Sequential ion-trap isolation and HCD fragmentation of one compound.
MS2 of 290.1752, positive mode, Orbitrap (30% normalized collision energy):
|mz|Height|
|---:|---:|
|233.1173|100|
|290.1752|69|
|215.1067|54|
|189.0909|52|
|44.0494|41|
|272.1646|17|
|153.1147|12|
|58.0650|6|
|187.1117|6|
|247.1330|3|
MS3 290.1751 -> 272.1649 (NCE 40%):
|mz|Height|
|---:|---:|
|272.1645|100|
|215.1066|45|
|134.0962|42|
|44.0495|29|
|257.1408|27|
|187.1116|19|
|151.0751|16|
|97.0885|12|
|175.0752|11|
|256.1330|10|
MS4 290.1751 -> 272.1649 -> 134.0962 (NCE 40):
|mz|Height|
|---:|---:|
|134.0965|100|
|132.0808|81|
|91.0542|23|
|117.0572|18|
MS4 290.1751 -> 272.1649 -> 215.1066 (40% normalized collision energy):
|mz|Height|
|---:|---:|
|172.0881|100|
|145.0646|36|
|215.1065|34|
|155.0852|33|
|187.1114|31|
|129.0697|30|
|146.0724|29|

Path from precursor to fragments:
C17H24NO3+ -(H2O)-> C17H22NO2+ -(C8H10O2)-> C9H12N+
C17H24NO3+ -(H2O)-> C17H22NO2+ -(C3H7N)-> C14H15O2+
1. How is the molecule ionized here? [M+H]+
2. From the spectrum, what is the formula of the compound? C17H23NO3
3. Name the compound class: Alkaloids and derivatives > Amaryllidaceae alkaloids
4. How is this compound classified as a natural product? Alkaloids; Tyrosine alkaloids
5. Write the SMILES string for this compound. COc1ccc2c3c1OC1CC(O)CCC31CCN(C)C2
6. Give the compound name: Lycoramine
7. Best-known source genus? Lycoris
